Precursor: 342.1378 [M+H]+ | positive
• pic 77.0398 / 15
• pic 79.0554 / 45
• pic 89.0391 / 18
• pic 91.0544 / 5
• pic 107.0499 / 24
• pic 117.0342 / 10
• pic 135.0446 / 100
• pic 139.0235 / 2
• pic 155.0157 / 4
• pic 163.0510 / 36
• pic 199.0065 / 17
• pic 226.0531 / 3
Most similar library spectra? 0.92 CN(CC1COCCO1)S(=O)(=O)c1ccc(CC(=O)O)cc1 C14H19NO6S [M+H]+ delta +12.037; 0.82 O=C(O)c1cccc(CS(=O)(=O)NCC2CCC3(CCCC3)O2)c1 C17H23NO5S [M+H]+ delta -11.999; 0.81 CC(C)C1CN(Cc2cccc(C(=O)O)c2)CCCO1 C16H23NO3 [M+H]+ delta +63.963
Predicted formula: C16H23NO5S
Which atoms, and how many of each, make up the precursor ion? C16H24NO5S+
Fragment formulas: 199.0065 C8H7O4S+; 135.0446 C8H7O2+; 117.0342 C8H5O+; 107.0499 C7H7O+; 91.0544 C7H7+; 89.0391 C7H5+; 79.0554 C6H7+; 77.0398 C6H5+
Hallmark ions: 91.0544 = benzyl/tropylium, 77.0398 = phenyl
Count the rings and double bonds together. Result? 6
Annotated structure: CCC(C)(C)OC1CN(S(=O)(=O)c2cccc(CC(=O)O)c2)C1
Which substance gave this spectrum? 2-[3-({3-[(2-methylbutan-2-yl)oxy]azetidin-1-yl}sulfonyl)phenyl]acetic acid
Instrument: Bruker timsTOF Pro 2
Collision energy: 40 eV
